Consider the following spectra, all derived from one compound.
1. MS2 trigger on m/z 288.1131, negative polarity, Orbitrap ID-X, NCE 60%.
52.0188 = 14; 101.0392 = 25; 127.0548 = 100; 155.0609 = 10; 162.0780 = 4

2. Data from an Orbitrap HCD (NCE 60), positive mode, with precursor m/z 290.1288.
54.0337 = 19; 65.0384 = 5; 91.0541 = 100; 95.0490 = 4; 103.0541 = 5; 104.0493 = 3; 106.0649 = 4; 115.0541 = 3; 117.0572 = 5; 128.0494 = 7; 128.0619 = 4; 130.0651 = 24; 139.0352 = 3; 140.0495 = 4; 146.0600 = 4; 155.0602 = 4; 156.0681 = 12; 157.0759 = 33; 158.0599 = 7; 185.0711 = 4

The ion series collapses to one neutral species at 289.1204 from 288.1131 as [M-H]-; 289.1215 from 290.1288 as [M+H]+.
{"formula": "C18H15N3O", "fragments": "from the [M+H]+ precursor, 157.0759 C10H9N2+; 156.0681 C10H8N2+; 140.0495 C10H6N+; 117.0572 C8H7N+; 91.0541 C7H7+", "smiles": "O=C(NCc1ccccc1)c1cnnc(-c2ccccc2)c1"}
